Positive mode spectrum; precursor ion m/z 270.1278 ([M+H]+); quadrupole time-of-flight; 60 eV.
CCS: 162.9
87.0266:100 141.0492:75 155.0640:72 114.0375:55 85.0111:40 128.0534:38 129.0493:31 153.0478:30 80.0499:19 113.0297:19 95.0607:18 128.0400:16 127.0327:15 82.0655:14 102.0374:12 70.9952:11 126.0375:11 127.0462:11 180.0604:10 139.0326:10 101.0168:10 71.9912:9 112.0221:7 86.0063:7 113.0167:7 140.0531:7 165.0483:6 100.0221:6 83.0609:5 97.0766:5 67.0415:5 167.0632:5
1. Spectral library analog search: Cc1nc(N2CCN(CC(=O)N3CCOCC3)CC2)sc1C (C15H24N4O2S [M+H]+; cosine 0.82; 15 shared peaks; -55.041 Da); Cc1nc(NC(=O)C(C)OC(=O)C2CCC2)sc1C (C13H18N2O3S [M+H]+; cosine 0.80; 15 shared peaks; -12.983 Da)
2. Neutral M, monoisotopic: 269.1198
3. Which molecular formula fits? C12H19N3O2S
4. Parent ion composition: C12H20N3O2S+
5. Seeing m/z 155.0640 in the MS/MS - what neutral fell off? C5H9NO2
6. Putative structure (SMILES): C1CN(c2nc(C)c(C)s2)CCN1CC(=O)OC
7. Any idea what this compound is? methyl 2-[4-(4,5-dimethyl-1,3-thiazol-2-yl)piperazin-1-yl]acetate
